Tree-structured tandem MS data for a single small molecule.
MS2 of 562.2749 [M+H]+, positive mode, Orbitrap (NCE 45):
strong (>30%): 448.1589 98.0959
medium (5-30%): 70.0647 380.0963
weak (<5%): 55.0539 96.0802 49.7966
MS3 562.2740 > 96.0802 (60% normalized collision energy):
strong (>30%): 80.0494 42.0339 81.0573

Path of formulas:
C27H35F3N7O3+ -(C21H25F3N6O3)-> C6H10N+
Formula	C27H34F3N7O3
Smiles	O(C)c1cc(C(=O)NC2CCN(C)CC2)c(F)cc1Nc1ncc2c(n1)N(C1CCCC1)CC(F)(F)C(=O)N2C
